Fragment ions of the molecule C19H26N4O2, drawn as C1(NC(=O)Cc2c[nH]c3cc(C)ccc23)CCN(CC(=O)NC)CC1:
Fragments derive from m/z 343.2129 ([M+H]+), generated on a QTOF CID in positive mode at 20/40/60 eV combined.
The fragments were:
{"x": [70.065, 84.081, 96.081, 101.071, 113.108, 115.054, 124.076, 139.087, 142.065, 143.073, 144.081, 153.102, 155.118, 172.076, 172.145, 241.134, 255.150, 284.177, 343.214],
 "height": [106, 44, 264, 70, 52, 27, 28, 20, 25, 52, 966, 22, 182, 50, 138, 71, 32, 139, 1000]}
Collision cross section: 189.5
